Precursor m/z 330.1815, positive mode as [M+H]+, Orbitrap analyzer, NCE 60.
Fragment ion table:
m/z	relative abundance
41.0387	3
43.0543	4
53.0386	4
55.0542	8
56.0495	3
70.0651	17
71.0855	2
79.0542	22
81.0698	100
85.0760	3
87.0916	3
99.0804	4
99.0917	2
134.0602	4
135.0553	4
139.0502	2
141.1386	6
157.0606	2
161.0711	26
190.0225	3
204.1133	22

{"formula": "C18H23N3O3", "smiles": "CC1(C)CCC(C(=O)N2CCN(c3nc4ccccc4o3)CC2)O1"}
